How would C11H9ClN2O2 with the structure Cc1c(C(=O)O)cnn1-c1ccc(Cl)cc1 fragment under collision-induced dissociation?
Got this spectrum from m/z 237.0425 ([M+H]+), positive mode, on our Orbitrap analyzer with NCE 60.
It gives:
75.0226:11 117.0570:47 118.0522:11 125.0149:19 129.0099:54 130.0648:100 131.0726:65 139.0055:67 150.0103:12 151.0180:13 152.0259:74 153.0211:14 155.0600:23 156.0679:17 157.0758:18 158.0836:15
